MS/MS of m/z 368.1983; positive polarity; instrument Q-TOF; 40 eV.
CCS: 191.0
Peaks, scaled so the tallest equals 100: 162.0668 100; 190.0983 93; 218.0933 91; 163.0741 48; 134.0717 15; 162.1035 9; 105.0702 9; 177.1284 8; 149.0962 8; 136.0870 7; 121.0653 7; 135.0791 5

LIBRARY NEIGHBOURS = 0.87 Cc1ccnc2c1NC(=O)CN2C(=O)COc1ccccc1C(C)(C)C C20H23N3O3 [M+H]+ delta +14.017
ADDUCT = [M+H]+
NEUTRAL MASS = 367.1896
FORMULA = C21H25N3O3
SMILES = N1(C(=O)C(C)Oc2cc(C)ccc2C(C)C)CC(=O)Nc2c(C)ccnc21
